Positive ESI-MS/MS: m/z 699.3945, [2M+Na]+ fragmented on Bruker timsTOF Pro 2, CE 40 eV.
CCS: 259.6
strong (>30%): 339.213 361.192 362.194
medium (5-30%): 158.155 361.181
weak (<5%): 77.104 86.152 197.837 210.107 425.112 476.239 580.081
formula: C18H30N2O2S
fragments: 361.192 C18H30N2NaO2S+; 158.155 C9H20NO+
groups: urea; thiophene
smiles: Cc1ccc(CC(C)NC(=O)NC2CCOC(C(C)(C)C)C2)s1
name: 1-(2-tert-butyloxan-4-yl)-3-[1-(5-methylthiophen-2-yl)propan-2-yl]urea
